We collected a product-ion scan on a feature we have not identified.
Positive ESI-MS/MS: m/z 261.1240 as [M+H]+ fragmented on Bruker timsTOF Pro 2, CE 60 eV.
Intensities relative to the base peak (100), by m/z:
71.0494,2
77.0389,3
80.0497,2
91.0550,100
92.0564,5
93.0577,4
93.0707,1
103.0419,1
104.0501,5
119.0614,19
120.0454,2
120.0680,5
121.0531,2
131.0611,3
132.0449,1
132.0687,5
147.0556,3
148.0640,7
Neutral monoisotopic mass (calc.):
260.1161
Precursor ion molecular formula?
C14H17N2O3+
What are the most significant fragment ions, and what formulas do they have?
148.0640 C8H8N2O+, 132.0687 C8H8N2+, 131.0611 C8H7N2+, 119.0614 C7H7N2+, 91.0550 C7H7+
Annotation, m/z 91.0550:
C7H7+
Identify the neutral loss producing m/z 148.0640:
C6H9O2
Can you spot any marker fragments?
91.0550 = benzyl/tropylium; 77.0389 = phenyl
Composition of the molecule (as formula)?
C14H16N2O3
RDBE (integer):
8
Does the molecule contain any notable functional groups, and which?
methoxy; benzene ring
Inferred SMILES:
c1ccc(OC)c(Cc2noc(C3CCCO3)n2)c1
